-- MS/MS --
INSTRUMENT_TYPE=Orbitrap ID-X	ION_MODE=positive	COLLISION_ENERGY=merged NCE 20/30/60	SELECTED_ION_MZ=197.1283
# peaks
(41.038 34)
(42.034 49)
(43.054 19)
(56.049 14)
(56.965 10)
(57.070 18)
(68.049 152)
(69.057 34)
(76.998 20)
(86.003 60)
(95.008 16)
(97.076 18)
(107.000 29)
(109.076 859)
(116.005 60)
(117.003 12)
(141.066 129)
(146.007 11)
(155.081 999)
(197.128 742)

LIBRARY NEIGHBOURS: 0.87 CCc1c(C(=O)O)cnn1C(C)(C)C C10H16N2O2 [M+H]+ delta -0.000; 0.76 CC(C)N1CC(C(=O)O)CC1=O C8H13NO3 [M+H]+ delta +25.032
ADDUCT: [M+H]+
CANDIDATE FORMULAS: C10H16N2O2 (-0.8 ppm), C5H17ClN6 (+3.6 ppm)
FORMULA: C10H16N2O2
RDBE: 4
SMILES: Cc1nn(C(C)C)c(C)c1CC(=O)O
